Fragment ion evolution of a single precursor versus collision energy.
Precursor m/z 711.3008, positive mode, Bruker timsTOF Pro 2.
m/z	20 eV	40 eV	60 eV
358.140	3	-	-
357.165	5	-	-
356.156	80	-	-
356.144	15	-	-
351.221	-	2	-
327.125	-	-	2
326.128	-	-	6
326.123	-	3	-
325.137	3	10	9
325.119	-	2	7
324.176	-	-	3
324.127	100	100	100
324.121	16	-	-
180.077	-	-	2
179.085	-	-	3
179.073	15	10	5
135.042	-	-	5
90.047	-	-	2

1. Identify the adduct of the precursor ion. [2M+H]+
2. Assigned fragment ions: 324.127 C16H22NO4S+
3. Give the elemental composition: C17H25NO5S
4. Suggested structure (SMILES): COC(=O)c1cc(CNS(=O)(=O)CC2CCCCC2)ccc1OC
